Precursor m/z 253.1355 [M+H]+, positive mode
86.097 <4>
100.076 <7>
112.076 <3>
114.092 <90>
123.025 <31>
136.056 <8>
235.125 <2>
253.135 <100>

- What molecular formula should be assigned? C13H17FN2O2
- What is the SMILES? CN1CCOC(CNC(=O)c2cccc(F)c2)C1
- Instrument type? Bruker timsTOF Pro 2
- Which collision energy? 20 eV
- CCS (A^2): 164.2
